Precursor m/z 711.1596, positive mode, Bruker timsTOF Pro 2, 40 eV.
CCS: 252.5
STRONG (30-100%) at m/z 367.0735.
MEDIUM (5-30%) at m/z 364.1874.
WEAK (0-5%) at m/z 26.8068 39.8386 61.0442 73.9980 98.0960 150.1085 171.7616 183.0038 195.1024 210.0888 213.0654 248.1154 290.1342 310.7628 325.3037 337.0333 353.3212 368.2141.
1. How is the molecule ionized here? [2M+Na]+
2. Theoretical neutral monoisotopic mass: 344.0842
3. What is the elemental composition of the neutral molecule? C14H17FN2O5S
4. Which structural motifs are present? carboxylic acid; amide; sulfonamide; benzene ring; aryl fluoride
5. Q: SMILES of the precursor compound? Cc1cc(S(=O)(=O)NCC2(CC(N)=O)CC2)cc(C(=O)O)c1F
